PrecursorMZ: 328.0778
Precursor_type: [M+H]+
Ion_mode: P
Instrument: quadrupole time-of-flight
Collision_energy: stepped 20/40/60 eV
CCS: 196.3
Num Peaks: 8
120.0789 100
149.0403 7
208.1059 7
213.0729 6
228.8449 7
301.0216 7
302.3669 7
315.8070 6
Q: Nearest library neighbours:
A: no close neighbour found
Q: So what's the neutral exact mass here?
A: 327.0696
Q: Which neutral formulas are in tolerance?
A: C12H13N3O8 (+0.8 ppm), C15H18ClNO3S (+2.8 ppm), C11H8F3N7O2 (+4.2 ppm), C13H14FN3O4S (+4.9 ppm); 75 CHNOPSFCl formulas within 10 ppm
Q: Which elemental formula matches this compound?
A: C15H18ClNO3S
Q: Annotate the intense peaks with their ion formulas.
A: 120.0789 C8H10N+
Q: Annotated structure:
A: CC1C(NC(=O)C2(c3ccc(Cl)cc3)CC2)CCS1(=O)=O
Q: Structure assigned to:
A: 1-(4-chlorophenyl)-N-[(2S,3S)-2-methyl-1,1-dioxo-1lambda6-thiolan-3-yl]cyclopropane-1-carboxamide
